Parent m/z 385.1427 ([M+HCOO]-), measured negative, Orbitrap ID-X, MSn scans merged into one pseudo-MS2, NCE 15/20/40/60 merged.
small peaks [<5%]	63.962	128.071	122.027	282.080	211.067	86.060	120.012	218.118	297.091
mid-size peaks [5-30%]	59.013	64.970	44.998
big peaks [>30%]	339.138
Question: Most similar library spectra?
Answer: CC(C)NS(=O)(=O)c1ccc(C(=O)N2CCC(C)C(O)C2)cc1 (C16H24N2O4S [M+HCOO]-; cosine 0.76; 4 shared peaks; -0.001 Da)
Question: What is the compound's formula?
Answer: C16H24N2O4S
Question: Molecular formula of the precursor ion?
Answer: C17H25N2O6S-
Question: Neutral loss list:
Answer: CH2O2 (formic acid from the adduct) to 339.138
Question: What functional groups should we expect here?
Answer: amide; sulfonamide; benzene ring; morpholine
Question: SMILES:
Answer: CCCNS(=O)(=O)c1ccc(CCC(=O)N2CCOCC2)cc1
